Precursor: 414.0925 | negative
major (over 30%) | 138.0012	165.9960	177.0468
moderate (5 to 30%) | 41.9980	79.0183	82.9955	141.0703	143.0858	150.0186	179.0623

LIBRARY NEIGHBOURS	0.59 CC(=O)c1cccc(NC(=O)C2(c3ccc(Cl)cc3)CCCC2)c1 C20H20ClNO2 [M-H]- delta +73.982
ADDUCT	[M-H]-
NEUTRAL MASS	415.1009
FORMULA	C22H22ClNO3S
FRAGMENTS	179.0623 C11H12Cl-; 177.0468 C11H10Cl-; 165.9960 C7H4NO2S-; 141.0703 C11H9-; 138.0012 C6H4NOS-; 82.9955 C4H3S-; 79.0183 C5H3O-; 41.9980 CNO-
DIAGNOSTIC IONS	41.9980 = cyanate
SMILES	O=C(NCC(O)(c1ccsc1)c1ccco1)C1(c2ccc(Cl)cc2)CCCC1
INSTRUMENT	Orbitrap ID-X
COLLISION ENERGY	NCE 60%
